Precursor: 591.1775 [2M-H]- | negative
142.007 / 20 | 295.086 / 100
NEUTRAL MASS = 296.0928
FORMULA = C14H17ClN2O3
RDBE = 7
SMILES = c1ccc(NC(=O)C2CC(=O)NC(CC)C2)c(O)c1Cl
INSTRUMENT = Bruker timsTOF Pro 2
COLLISION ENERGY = 40 eV
CCS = 225.6
